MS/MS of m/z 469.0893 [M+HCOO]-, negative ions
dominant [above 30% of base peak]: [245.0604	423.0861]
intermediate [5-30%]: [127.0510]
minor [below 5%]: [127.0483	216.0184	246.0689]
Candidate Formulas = C19H21FN2O4S2 (-3.7 ppm), C15H9F5N10 (-4.9 ppm), C14H21FN4O6S2 (+5.8 ppm); 276 CHNOPSFCl formulas within 10 ppm
Formula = C19H21FN2O4S2
Fragments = 423.0861 C19H20FN2O4S2-, 245.0604 C9H13N2O4S-, 127.0510 C5H7N2O2-
Smiles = CCN(CC(=O)NC1CCS(=O)(=O)C1)C(=O)c1ccc(-c2ccc(F)cc2)s1
Instrument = Bruker timsTOF Pro 2
Collision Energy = 20 eV
Ccs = 208.9
